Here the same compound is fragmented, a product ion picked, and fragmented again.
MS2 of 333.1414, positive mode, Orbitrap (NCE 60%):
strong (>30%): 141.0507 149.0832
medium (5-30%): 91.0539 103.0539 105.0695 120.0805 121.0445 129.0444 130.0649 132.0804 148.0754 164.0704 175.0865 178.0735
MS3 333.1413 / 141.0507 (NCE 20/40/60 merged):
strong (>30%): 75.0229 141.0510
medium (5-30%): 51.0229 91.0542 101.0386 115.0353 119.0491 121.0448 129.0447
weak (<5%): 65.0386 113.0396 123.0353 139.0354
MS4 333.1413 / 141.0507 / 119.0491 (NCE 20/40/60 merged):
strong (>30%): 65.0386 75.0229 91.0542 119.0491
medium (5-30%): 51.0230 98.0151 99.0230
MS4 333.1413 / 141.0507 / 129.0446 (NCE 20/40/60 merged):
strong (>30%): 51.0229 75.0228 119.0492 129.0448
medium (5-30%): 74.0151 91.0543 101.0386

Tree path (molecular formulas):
C18H19F2N2O2+, minus C10H12N2O2 gives C8H7F2+
Question: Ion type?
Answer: [M+H]+
Question: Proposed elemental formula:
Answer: C18H18F2N2O2
Question: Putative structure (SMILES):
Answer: O=C(NCCc1cccc(F)c1F)c1cc(=O)[nH]c2c1CCCC2
